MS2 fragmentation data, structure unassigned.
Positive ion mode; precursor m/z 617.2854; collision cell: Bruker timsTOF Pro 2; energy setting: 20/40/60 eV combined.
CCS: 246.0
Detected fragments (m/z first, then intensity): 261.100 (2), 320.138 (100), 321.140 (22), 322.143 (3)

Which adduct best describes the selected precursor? [2M+Na]+. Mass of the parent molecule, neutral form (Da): 297.1477. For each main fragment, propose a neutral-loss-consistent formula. 320.138 C17H19N3NaO2+. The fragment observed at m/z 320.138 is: C17H19N3NaO2+. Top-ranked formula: C17H19N3O2. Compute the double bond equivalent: 10. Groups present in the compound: amide; benzene ring; pyridine. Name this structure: N-[1-(methylcarbamoyl)cyclopentyl]isoquinoline-1-carboxamide. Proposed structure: CNC(=O)C1(NC(=O)c2nccc3ccccc23)CCCC1.
